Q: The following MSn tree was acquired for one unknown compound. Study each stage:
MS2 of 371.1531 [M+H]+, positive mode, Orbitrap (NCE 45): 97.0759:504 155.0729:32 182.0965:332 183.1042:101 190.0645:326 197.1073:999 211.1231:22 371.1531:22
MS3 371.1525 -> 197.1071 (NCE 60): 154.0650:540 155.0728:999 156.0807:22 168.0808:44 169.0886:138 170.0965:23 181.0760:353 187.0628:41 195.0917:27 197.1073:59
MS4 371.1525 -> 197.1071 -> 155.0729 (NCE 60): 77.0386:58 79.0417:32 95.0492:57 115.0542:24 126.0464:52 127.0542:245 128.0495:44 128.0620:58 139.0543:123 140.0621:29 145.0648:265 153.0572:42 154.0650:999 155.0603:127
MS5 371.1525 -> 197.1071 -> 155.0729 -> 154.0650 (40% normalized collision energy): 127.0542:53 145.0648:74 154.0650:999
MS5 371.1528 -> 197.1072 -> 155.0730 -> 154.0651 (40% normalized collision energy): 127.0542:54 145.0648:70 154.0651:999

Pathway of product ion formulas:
C19H23N4O2S+ -(C6H10N2O2S)-> C13H13N2+ -(C2H4N)-> C11H9N+ -(H)-> C11H8N+
C19H23N4O2S+ -(C6H10N2O2S)-> C13H13N2+ -(C2H4N)-> C11H9N+ -(H)-> C11H8N+
Question: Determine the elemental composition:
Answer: C19H22N4O2S
Question: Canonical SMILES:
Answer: CN(C(C)c1cccc(-c2ccncc2)c1)S(=O)(=O)c1c(C)cnn1C
